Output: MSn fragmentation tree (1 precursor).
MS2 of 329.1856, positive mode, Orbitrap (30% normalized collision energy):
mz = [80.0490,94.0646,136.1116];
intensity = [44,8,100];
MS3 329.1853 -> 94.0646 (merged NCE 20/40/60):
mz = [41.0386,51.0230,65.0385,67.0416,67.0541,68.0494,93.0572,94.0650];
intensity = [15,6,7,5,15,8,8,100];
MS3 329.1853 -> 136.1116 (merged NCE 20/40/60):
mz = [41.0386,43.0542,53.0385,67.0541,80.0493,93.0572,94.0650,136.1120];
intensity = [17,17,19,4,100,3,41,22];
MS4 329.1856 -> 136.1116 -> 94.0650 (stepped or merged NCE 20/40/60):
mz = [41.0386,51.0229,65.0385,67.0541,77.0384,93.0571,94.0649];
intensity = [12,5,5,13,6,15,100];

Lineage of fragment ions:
C19H25N2O3+ -(C13H17NO3)-> C6H8N+
C19H25N2O3+ -(C10H11NO3)-> C9H14N+ -(C3H6)-> C6H8N+
Fragmented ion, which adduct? [M+H]+. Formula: C19H24N2O3. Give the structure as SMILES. CC(C)CC(C(=O)Nc1ccc2c(c1)OCCCO2)n1cccc1.
